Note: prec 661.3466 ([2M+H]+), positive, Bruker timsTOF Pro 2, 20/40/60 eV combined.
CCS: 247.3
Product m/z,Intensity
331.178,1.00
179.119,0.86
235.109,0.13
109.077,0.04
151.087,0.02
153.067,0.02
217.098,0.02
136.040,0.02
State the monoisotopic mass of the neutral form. 330.1692. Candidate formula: C17H22N4O3. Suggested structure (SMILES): C1(NC(=O)c2ccn(C)c(=O)c2)CCCOC1c1cnn(CC)c1.
